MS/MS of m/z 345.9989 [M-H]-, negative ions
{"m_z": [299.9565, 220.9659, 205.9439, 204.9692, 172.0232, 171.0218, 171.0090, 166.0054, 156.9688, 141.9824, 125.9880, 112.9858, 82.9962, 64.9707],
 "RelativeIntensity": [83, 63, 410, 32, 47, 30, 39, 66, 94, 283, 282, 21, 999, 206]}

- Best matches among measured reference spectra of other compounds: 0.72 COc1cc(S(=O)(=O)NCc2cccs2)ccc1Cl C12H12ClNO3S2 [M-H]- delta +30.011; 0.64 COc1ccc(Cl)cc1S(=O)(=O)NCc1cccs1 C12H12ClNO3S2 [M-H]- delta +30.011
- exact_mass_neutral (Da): 347.0053
- Identify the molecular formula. C13H14ClNO4S2
- Functional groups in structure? methoxy, sulfonamide, benzene ring, thiophene, aryl chloride
- Compound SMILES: COc1cc(S(=O)(=O)NCc2cccs2)c(OC)cc1Cl
- Which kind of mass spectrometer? Bruker timsTOF Pro 2
- Collision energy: 40 eV
- CCS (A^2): 174.3
